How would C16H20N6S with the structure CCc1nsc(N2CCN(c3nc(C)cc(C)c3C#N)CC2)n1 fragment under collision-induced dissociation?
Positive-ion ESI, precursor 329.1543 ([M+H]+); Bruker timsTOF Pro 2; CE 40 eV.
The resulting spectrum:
  101.0172 | 16.6 "C3H5N2S+"
  131.0608 | 6.8 "C8H7N2+"
  156.0594 | 28.8 "C6H10N3S+"
  173.0981 | 5.7
  174.1029 | 100.0 "C10H12N3+"
  200.1184 | 27.0 "C12H14N3+"
  201.1164 | 8.6
  218.0751 | 7.1
